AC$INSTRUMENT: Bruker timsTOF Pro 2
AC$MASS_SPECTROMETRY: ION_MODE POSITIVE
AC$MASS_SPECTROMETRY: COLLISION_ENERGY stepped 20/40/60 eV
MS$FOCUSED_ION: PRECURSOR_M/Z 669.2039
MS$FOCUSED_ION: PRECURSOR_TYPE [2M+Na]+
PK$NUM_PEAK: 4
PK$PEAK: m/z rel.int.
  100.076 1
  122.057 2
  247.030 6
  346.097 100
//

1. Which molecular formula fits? C15H15F2N3O3
2. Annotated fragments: 346.097 C15H15F2N3NaO3+
3. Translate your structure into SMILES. CC(=O)NCC(C)OC(=O)c1c[nH]nc1-c1c(F)cccc1F
